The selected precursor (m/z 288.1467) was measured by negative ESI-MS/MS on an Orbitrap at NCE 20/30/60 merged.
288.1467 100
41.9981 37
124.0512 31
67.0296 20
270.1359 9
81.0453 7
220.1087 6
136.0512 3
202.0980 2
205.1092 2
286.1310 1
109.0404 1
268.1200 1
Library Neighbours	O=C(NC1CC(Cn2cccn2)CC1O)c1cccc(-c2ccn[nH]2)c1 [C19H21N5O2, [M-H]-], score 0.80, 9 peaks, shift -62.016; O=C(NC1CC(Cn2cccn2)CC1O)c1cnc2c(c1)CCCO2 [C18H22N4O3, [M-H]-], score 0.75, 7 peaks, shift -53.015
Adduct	[M-H]-
Neutral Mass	289.1539
Formula	C14H19N5O2
Fragments	124.0512 C5H6N3O-; 67.0296 C3H3N2-; 41.9981 CNO-
Smiles	Cc1cc(=O)[nH]c(NC2CC(Cn3cccn3)CC2O)n1
